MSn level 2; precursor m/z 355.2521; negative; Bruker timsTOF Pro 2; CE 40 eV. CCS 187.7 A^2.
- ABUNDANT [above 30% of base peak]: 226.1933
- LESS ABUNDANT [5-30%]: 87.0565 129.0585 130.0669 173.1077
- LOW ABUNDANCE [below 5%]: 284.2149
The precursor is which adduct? [M-H]-
Predicted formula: C21H32N4O
Functional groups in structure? tertiary amine; urea; benzene ring; indole; piperidine
Output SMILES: O=C(NC1CCN(CCCC)CC1)N(CC)Cc1ccc2[nH]ccc2c1
What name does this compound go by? 1-(1-butylpiperidin-4-yl)-3-ethyl-3-[(1H-indol-5-yl)methyl]urea
